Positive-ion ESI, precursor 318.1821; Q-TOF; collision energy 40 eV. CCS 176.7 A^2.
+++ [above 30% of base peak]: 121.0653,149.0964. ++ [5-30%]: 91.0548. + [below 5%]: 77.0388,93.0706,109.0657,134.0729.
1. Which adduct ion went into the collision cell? [M+H]+
2. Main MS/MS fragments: 149.0964 C10H13O+, 121.0653 C8H9O+, 91.0548 C7H7+
3. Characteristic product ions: 91.0548 = benzyl/tropylium
4. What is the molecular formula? C17H23N3O3
5. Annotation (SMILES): COc1ccc(C(C)CN2CCOCC2c2nc(C)no2)cc1
